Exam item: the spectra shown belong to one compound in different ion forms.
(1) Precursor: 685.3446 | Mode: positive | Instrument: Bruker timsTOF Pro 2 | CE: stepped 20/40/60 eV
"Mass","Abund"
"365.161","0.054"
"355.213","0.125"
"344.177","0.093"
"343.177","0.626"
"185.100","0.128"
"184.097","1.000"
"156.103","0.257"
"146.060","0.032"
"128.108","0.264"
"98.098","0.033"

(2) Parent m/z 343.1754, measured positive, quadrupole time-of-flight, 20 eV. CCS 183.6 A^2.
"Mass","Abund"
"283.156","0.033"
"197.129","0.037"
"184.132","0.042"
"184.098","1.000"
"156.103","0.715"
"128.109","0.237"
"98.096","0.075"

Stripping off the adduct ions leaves 342.1687 from 685.3446 as [2M+H]+, 342.1681 from 343.1754 as [M+H]+.
Q: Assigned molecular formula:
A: C18H22N4O3
Q: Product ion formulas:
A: from the [M+H]+ precursor, 283.156 C16H19N4O+; 184.098 C9H14NO3+; 156.103 C8H14NO2+; 128.109 C7H14NO+; 98.096 C6H12N+
Q: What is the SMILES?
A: COC1CCCCN(CC(=O)Nc2c[nH]nc2-c2ccccc2)C1=O
